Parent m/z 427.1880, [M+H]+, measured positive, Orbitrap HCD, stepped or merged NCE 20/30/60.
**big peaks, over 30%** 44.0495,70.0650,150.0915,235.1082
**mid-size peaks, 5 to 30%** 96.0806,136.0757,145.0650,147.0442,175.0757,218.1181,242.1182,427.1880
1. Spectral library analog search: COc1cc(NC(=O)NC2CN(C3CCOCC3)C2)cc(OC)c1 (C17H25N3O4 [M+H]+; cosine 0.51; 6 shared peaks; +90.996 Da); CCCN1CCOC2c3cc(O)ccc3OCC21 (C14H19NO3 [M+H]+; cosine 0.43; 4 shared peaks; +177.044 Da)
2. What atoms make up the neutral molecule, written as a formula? C23H26N2O6
3. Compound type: Organoheterocyclic compounds > Piperidines > Phenylpiperidines
4. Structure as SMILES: COc1ccc(N2CC(CN3CCC(O)(c4ccc5c(c4)OCO5)CC3)OC2=O)cc1
5. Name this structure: Panamesine
